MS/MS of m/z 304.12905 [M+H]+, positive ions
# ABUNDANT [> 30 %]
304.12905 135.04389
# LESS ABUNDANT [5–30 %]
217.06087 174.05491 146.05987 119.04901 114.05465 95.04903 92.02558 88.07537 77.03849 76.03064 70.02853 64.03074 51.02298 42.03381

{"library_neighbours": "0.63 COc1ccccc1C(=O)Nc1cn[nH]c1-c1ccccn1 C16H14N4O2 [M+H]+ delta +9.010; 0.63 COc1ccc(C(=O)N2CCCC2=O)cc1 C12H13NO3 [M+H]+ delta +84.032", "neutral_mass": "303.1219", "candidate_formulas": "C15H17N3O4 (-0.4 ppm), C8H23ClN5O3P (-3.1 ppm), C16H18FN3S (+4.0 ppm); 16 CHNOPSFCl formulas within 5 ppm", "formula": "C15H17N3O4", "neutral_losses": "C4H9NO (morpholine) to 217.06087", "rdbe": "9", "groups": "amide; methoxy; benzene ring; morpholine", "smiles": "COc1ccc(-c2nnc(CC(=O)N3CCOCC3)o2)cc1", "name": "2-[5-(4-METHOXYPHENYL)-1,3,4-OXADIAZOL-2-YL]-1-(MORPHOLIN-4-YL)ETHAN-1-ONE", "instrument": "Orbitrap ID-X, MSn scans merged into one pseudo-MS2", "collision_energy": "merged NCE 20/40/45/60"}
